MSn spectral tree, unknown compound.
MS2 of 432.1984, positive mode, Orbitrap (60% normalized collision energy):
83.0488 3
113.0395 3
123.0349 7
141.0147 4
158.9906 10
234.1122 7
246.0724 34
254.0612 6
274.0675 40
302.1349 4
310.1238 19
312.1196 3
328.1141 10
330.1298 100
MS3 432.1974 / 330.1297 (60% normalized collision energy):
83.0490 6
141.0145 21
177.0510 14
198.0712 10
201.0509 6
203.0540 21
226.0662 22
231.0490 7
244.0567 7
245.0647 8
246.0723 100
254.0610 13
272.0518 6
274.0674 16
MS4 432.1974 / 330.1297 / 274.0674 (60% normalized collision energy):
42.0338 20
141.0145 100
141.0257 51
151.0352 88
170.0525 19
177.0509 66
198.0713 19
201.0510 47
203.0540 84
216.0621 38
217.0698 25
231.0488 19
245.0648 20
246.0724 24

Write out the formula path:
C24H28F2NO4+, minus C5H10O2 gives C19H18F2NO2+, minus C4H8 gives C15H10F2NO2+
- Which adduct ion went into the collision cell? [M+H]+
- Top-ranked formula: C24H27F2NO4
- Molecular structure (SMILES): CC1=C(C(=O)OCC2CCCO2)C(c2ccc(F)c(F)c2)C2=C(CC(C)(C)CC2=O)N1
